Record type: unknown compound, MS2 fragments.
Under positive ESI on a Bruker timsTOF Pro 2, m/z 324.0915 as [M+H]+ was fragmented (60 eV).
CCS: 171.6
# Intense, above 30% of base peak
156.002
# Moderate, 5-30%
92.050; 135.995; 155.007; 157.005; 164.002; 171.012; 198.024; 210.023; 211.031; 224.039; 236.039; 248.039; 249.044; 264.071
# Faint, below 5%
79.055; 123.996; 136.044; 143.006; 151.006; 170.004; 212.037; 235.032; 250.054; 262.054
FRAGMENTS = 264.071 C13H12ClFN3+; 248.039 C12H8ClFN3+; 236.039 C11H8ClFN3+; 224.039 C10H8ClFN3+; 210.023 C9H6ClFN3+
NEUTRAL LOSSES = C4H8O2 (C4H8O2) to 236.039
FORMULA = C15H15ClFN3O2
RDBE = 9
SMILES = COC(=O)C1CCc2nnc(-c3ccc(Cl)cc3F)n2CC1
